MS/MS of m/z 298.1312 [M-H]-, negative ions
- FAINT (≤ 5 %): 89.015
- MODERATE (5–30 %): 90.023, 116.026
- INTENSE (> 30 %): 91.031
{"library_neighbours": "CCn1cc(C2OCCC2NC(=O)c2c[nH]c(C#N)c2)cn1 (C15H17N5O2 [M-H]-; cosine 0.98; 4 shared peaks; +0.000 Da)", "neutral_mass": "299.1382", "formula": "C15H17N5O2", "groups": "amide, nitrile, pyrazole", "smiles": "Cn1cc(C2OCCCC2NC(=O)c2c[nH]c(C#N)c2)cn1", "instrument": "Bruker timsTOF Pro 2", "collision_energy": "60 eV", "ccs": "173.6"}
